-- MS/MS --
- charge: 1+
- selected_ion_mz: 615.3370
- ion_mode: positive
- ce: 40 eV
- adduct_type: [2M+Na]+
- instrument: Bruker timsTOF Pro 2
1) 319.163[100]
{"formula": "C15H24N2O4"}
